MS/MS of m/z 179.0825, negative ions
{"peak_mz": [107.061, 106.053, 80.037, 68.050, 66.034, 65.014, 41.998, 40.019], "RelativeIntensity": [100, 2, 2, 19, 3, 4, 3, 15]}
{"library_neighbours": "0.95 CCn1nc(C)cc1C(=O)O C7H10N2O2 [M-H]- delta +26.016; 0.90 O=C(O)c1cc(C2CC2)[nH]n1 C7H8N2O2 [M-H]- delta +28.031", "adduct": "[M-H]-", "formula": "C9H12N2O2", "fragments": "107.061 C6H7N2-, 65.014 C3HN2-", "smiles": "CCn1nc(C2CC2)cc1C(=O)O", "instrument": "Orbitrap ID-X", "collision_energy": "NCE 60"}
